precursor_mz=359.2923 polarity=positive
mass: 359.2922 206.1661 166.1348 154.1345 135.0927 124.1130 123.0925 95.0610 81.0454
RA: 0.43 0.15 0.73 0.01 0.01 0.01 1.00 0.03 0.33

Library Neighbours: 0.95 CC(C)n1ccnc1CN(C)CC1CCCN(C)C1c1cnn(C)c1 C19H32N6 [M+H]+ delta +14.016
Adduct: [M+H]+
Formula: C20H34N6
Smiles: CCN1CCCC(CN(C)Cc2nccn2C(C)C)C1c1cnn(C)c1
Instrument: Bruker timsTOF Pro 2
Collision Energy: stepped 20/40/60 eV
Ccs: 189.2
